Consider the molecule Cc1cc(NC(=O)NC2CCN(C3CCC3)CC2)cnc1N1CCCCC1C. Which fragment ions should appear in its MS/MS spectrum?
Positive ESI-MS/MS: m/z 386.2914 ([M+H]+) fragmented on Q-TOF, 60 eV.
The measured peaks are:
84.0810, 42 "C5H10N+" | 110.0972, 60 "C7H12N+" | 127.0870, 14 "C6H11N2O+" | 138.1282, 100 "C9H16N+" | 150.0664, 18 "C7H8N3O+" |
162.0672, 58 "C8H8N3O+" | 204.1496, 14 "C12H18N3+" | 232.1452, 62 "C13H18N3O+"
CCS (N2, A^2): 208.3
